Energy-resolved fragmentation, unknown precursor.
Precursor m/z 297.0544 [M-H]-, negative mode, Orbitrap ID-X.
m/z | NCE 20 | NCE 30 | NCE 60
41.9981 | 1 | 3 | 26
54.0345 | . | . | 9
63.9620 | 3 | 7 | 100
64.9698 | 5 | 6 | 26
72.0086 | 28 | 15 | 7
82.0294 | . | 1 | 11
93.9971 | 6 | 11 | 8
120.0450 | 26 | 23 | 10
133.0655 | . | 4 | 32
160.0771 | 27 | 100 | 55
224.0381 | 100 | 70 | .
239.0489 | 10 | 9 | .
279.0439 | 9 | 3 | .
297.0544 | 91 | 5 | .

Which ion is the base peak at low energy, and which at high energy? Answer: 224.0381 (C10H10NO3S-) and 63.9620 (O2S-), respectively.
Major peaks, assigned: 239.0489 C10H11N2O3S-; 224.0381 C10H10NO3S-; 160.0771 C10H10NO-; 133.0655 C9H9O-; 120.0450 C7H6NO-; 93.9971 CH4NO2S-; 82.0294 C4H4NO-; 72.0086 C2H2NO2-. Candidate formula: C12H14N2O5S. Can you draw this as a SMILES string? c1ccc(C(=O)N2CC(S(=O)(=O)NCC(=O)O)C2)cc1.
